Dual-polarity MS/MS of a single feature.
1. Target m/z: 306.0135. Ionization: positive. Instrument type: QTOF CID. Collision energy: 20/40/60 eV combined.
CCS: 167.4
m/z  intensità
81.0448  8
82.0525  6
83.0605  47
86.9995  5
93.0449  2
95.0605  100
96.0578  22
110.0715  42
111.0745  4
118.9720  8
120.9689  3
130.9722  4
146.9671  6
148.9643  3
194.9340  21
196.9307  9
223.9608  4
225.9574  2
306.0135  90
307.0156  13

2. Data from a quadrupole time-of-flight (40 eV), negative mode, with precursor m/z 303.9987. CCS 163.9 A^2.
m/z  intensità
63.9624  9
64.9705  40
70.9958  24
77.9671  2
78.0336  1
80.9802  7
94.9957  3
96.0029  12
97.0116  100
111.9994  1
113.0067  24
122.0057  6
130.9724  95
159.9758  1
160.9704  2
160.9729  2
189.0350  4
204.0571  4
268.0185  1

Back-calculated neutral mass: 305.0062 from 306.0135 as [M+H]+; 305.0060 from 303.9987 as [M-H]-.
- Assigned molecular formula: C10H12ClN3O2S2
- Top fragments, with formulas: from the [M-H]- precursor, 130.9724 C5H4ClS-; 97.0116 C5H5S-; 96.0029 C5H4S-; 64.9705 HO2S-; 63.9624 O2S-
- What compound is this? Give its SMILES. Cc1cc(S(=O)(=O)NCc2ccnn2C)sc1Cl
